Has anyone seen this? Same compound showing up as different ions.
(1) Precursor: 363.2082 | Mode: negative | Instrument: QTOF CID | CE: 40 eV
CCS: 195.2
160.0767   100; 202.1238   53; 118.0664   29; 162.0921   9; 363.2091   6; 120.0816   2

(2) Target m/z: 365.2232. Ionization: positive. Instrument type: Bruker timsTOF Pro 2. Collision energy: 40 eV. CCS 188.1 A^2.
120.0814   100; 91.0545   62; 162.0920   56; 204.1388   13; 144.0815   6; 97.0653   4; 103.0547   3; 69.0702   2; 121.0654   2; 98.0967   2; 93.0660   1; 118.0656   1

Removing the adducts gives 364.2155 from 363.2082 as [M-H]-; 364.2159 from 365.2232 as [M+H]+.
FORMULA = C23H28N2O2
FRAGMENTS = from the [M+H]+ precursor, 204.1388 C13H18NO+; 162.0920 C10H12NO+; 144.0815 C10H10N+; 120.0814 C8H10N+; 91.0545 C7H7+
SMILES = CC(=O)Nc1cccc(C(C)N(Cc2ccccc2)C(=O)C2CCCC2)c1
